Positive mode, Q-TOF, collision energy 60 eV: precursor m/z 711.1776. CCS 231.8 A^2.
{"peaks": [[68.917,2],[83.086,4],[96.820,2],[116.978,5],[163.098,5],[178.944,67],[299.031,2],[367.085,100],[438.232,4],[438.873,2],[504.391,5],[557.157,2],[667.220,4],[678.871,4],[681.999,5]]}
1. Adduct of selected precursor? [2M+Na]+
2. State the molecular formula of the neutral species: C15H18ClFN2O4
3. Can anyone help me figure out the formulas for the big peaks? 83.086 C6H11+
4. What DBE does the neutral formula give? 7
5. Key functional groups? amide; methoxy; benzene ring; pyrrolidine; aryl fluoride; aryl chloride
6. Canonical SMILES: COCC1(C(N)=O)CCCN1C(=O)COc1ccc(F)c(Cl)c1
